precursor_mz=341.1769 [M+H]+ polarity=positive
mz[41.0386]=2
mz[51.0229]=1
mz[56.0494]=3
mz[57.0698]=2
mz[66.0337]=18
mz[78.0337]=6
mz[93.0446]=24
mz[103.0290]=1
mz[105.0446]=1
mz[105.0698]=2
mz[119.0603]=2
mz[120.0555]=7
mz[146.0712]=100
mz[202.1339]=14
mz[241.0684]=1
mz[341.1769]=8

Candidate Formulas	C19H21FN4O (-0.9 ppm), C11H25FN6O3S (+1.0 ppm), C16H27F3O2S (+3.6 ppm); 22 CHNOPSFCl formulas within 5 ppm
Formula	C19H21FN4O
Fragments	202.1339 C12H16N3+; 146.0712 C8H8N3+; 120.0555 C6H6N3+; 56.0494 C3H6N+
Groups	amide, benzene ring, pyridine, imidazole, aryl fluoride
Smiles	CC(C)Cn1c(CCNC(=O)c2ccccc2F)nc2cccnc21
Name	2-FLUORO-N-{2-[3-(2-METHYLPROPYL)-3H-IMIDAZO[4,5-B]PYRIDIN-2-YL]ETHYL}BENZAMIDE
Instrument	Orbitrap ID-X, MSn scans merged into one pseudo-MS2
Collision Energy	stepped or merged NCE 20/30/40/45/60
